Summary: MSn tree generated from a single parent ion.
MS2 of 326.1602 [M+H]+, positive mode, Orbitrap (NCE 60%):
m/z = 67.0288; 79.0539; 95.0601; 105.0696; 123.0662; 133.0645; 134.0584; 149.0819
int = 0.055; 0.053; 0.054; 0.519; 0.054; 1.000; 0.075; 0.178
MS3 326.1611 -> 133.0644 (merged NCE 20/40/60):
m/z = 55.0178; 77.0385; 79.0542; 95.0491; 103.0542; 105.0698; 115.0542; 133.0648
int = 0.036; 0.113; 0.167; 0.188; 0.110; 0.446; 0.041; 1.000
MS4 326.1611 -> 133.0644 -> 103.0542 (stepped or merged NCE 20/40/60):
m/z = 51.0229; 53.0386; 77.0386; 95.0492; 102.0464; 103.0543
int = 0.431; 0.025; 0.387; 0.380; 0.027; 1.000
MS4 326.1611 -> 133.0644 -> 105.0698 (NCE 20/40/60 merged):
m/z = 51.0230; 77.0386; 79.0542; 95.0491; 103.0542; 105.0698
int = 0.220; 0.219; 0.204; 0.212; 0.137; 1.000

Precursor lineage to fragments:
C17H20N5O2+ -(C8H11N5O)-> C9H9O+ -(CH2O)-> C8H7+
C17H20N5O2+ -(C8H11N5O)-> C9H9O+ -(CO)-> C8H9+
{"formula": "C17H19N5O2", "smiles": "CCc1nn(C)c2n[nH]c(NC(=O)C3CCc4cccc(O)c43)c12", "name": "N-{4-ethyl-6-methyl-1H,6H-[1,2]diazolo[3,4-c]pyrazol-3-yl}-7-hydroxy-2,3-dihydro-1H-indene-1-carboxamide"}
